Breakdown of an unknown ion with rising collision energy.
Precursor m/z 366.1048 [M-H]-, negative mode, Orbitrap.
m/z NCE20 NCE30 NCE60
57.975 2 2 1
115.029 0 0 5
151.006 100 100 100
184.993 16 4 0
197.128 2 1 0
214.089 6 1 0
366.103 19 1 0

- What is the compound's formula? C17H22ClN3O2S
- Identify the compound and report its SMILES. CCCCCCNC(=O)CC1SC(Nc2ccc(Cl)cc2)=NC1=O
